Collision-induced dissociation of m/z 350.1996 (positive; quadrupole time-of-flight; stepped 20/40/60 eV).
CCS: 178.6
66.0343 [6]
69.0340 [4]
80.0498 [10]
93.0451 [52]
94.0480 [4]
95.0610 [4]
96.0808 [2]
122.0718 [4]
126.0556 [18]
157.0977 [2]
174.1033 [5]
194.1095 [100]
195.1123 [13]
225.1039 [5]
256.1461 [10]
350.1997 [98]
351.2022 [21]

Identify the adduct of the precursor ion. [M+H]+. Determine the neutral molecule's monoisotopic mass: 349.1914. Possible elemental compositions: C17H24FN5O2 (+2.6 ppm), C17H32FNOS2 (+4.0 ppm), C12H24F5N5O (+6.4 ppm), C16H32ClN3OS (-9.0 ppm); 29 CHNOPSFCl formulas within 10 ppm. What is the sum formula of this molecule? C17H24FN5O2. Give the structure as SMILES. CNC(=O)C1(C(=O)N(C)CC2CC(F)CN2Cc2cncnc2)CC1.
